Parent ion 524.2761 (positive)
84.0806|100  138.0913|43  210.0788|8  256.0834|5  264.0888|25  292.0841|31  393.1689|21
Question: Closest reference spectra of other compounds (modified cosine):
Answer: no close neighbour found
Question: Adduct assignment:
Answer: [M+H]+
Question: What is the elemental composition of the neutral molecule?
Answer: C30H33N7O2
Question: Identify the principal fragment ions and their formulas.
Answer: 264.0888 C14H10N5O+; 138.0913 C8H12NO+; 84.0806 C5H10N+
Question: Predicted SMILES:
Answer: C=CC(=O)N1CCCC(n2nc(-c3cccc(C(=O)Nc4ccc(C(C)C)c(C)c4)c3)c3c(N)ncnc32)C1
Question: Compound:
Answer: Discontinued See A191400
Question: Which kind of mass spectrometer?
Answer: Orbitrap ID-X
Question: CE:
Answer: NCE 45
